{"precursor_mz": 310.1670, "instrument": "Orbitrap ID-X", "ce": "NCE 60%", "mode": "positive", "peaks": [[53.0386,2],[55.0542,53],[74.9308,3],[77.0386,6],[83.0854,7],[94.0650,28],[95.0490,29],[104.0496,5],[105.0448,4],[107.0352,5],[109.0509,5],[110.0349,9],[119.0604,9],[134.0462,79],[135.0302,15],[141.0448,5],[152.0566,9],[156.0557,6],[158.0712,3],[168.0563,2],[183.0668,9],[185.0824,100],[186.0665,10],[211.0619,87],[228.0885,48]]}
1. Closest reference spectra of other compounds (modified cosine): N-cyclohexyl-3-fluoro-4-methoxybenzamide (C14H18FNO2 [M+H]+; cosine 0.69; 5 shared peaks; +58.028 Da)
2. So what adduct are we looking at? [M+H]+
3. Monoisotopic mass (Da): 309.1590
4. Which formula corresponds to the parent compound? C17H19N5O
5. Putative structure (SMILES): c12[nH]cnc1nc(Oc1ccccc1)nc2NC1CCCCC1
